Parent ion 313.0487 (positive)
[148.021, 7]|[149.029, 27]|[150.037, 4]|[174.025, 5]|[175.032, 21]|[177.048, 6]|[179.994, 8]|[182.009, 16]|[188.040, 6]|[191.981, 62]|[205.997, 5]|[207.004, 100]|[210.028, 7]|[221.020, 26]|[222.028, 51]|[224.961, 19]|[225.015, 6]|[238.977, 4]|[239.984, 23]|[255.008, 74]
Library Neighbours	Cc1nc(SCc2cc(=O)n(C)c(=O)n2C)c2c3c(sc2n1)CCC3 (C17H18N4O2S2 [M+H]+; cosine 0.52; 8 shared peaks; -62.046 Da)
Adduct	[M+H]+
Formula	C13H16N2OS3
Precursor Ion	C13H17N2OS3+
Groups	thioether; thiophene; pyrimidine
Smiles	CSc1nc(SC)c2c3c(sc2n1)COC(C)(C)C3
Instrument	Orbitrap ID-X
Collision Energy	NCE 60
